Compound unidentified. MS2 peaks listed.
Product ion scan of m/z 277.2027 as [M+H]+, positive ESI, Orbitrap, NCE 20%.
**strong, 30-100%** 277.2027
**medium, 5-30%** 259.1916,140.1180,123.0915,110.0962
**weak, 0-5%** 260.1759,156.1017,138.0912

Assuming [M+H]+, what neutral mass results? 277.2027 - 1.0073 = 276.1954 Da.
Searched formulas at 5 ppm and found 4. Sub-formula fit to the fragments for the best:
C15H24N4O +1.5 ppm, 96%
C12H25FN4O2 -2.6 ppm, 64%
C13H29N2O2P -4.5 ppm, 19%
C15H24N4O is favoured by the fragmentation data (+1.5 ppm; RDBE 6).
Fragment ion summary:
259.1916 C15H23N4+, loss of water (H2O)
140.1180 C7H14N3+, loss of C8H11NO
123.0915 C7H11N2+, loss of C8H14N2O
110.0962 C7H12N+, loss of C8H13N3O
Fragment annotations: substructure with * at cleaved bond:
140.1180 *NCCc1cc(C)n(C)n1
123.0915 *CCc1cc(C)n(C)n1
110.0962 *C12CCCC1NCC2
What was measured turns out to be Cc1cc(CCNC(=O)C23CCCC2NCC3)nn1C, i.e. C15H24N4O.
